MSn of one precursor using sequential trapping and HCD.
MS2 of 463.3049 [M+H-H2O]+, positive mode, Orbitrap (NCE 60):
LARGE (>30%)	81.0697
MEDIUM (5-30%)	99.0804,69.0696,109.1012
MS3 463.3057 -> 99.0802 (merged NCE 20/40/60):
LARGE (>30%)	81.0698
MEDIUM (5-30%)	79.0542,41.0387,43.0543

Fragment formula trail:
C27H43O6+ -(C21H32O5)-> C6H11O+
Deduce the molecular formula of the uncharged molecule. C27H44O7. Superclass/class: Steroids and steroid derivatives / Bile acids, alcohols and derivatives. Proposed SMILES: CC(C)(O)CCC(O)C(C)(O)C1CCC2(O)C3=CC(=O)C4CC(O)C(O)CC4(C)C3CCC12C. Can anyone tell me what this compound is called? 20-HYDROXYECDYSONE. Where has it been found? Rhaponticum carthamoides, Ajuga reptans, Rhaponticum integrifolium, among others.
